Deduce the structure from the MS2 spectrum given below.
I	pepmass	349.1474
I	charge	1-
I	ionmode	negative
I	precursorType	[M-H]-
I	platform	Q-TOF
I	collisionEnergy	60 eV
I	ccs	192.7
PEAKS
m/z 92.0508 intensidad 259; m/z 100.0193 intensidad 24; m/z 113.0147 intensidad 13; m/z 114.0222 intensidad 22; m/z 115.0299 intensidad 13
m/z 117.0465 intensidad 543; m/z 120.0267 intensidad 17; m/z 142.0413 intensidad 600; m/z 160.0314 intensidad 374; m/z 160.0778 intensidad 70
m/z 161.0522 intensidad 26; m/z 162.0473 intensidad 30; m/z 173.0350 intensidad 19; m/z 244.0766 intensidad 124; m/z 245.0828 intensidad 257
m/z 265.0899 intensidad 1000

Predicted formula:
C20H19FN4O
Tentative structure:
CC(Nc1ncnc2c(F)cccc12)c1ccc(NC(=O)C2CC2)cc1
